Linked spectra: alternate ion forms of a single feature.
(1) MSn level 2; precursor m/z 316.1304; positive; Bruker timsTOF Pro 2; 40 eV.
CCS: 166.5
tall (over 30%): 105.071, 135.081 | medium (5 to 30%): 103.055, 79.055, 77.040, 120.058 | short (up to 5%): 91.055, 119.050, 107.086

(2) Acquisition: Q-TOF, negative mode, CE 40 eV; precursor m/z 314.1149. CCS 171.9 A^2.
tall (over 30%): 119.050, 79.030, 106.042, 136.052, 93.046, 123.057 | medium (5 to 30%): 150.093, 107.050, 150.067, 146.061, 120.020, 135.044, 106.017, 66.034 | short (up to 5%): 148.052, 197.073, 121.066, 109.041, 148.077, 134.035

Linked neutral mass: 315.1231 from 316.1304 as [M+H]+, 315.1222 from 314.1149 as [M-H]-
formula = C16H17N3O4
fragments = from the [M+H]+ precursor, 135.081 C9H11O+; 105.071 C8H9+; 103.055 C8H7+; 79.055 C6H7+; 77.040 C6H5+
name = 5-{[2-(2-methoxyphenyl)ethyl](methyl)carbamoyl}pyrazine-2-carboxylic acid
smiles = c1nc(C(=O)O)cnc1C(=O)N(C)CCc1ccccc1OC
